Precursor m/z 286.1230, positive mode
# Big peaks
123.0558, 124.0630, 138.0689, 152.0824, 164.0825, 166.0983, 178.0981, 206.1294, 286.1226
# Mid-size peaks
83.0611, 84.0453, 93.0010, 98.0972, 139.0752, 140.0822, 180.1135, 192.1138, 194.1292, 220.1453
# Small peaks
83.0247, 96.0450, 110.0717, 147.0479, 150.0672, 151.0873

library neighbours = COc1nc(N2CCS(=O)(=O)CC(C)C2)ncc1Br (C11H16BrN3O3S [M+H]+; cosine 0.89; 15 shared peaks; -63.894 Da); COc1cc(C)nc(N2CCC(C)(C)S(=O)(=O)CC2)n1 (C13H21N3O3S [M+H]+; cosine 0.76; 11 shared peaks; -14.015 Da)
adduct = [M+H]+
formula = C12H19N3O3S
rdbe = 5
groups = sulfone, methoxy, pyrimidine
smiles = COc1cc(C)nc(N2CCS(=O)(=O)CC(C)C2)n1
instrument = Bruker timsTOF Pro 2
collision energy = 40 eV
